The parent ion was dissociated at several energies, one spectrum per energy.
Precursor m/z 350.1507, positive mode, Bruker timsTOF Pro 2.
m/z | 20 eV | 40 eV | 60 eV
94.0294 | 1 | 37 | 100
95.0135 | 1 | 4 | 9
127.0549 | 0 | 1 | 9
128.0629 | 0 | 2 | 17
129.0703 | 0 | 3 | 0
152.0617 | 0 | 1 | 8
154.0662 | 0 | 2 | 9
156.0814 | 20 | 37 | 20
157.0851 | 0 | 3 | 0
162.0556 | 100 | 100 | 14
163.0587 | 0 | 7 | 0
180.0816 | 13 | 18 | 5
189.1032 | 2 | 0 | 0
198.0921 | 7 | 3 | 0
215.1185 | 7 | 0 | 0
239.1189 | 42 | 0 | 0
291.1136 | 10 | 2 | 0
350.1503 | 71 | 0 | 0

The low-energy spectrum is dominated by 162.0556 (C9H8NO2+), the high-energy spectrum by 94.0294 (C5H4NO+).
ADDUCT	[M+H]+
FRAGMENTS	291.1136 C18H15N2O2+, 239.1189 C15H15N2O+, 162.0556 C9H8NO2+, 156.0814 C11H10N+, 128.0629 C10H8+, 94.0294 C5H4NO+
FORMULA	C20H19N3O3
SMILES	C#Cc1cccc(N(CC(=O)NC)Cc2nc(-c3ccco3)oc2C)c1
